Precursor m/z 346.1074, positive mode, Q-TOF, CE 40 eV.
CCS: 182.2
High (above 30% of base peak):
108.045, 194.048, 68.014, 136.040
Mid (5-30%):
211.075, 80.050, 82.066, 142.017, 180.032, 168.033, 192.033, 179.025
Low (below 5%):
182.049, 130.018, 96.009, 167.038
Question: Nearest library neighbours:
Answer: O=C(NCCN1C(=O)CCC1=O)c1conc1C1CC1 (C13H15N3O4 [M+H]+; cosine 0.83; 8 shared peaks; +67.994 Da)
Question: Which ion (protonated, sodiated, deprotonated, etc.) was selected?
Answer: [M+H]+
Question: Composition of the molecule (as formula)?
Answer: C16H16ClN5O2
Question: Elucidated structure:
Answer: O=C(c1conc1C1CC1)N1CC2CC1CN2c1ncc(Cl)cn1
